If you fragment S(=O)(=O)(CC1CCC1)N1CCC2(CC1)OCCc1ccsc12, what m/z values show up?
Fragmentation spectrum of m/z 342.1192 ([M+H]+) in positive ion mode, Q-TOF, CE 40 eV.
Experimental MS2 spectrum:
moderate (5-30%) | 97.0110 [C5H5S+] / 125.0427 [C7H9S+] / 135.0271 [C8H7S+] / 147.0271 [C9H7S+] / 147.0814 / 148.0353 [C9H8S+] / 175.0582 [C11H11S+]
major (30-100%) | 111.0268 [C6H7S+] / 123.0271 [C7H7S+] / 152.0536 [C8H10NS+] / 163.0585 [C10H11S+]
